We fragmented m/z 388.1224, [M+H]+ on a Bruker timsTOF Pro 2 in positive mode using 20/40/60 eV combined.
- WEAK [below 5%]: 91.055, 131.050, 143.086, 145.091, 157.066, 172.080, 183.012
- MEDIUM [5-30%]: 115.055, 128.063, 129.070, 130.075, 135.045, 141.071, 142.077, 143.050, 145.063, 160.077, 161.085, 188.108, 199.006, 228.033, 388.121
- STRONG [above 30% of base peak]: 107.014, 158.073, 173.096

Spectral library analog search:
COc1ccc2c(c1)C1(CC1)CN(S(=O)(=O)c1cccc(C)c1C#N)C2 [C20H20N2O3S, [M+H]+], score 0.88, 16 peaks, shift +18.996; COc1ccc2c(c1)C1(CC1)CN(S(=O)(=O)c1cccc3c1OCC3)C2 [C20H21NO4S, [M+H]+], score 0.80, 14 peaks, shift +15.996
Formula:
C20H21NO5S
Exercise: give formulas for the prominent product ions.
228.033 C9H10NO4S+, 199.006 C8H7O4S+, 188.108 C12H14NO+, 173.096 C12H13O+, 160.077 C10H10NO+, 158.073 C11H10O+, 135.045 C8H7O2+, 107.014 C6H3O2+
Candidate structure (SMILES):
COc1ccc2c(c1)C1(CC1)CN(S(=O)(=O)c1cccc3c1OCCO3)C2
